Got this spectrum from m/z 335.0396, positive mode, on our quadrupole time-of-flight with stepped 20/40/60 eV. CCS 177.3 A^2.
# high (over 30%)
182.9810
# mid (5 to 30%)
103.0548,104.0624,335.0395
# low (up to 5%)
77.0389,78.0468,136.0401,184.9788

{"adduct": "[M+H]+", "precursor_ion": "C15H16BrN2O2+", "fragments": "182.9810 C8H8Br+; 104.0624 C8H8+; 103.0548 C8H7+", "formula": "C15H15BrN2O2", "smiles": "Cc1cc(=O)c(C(=O)NCc2ccc(Br)cc2C)c[nH]1"}
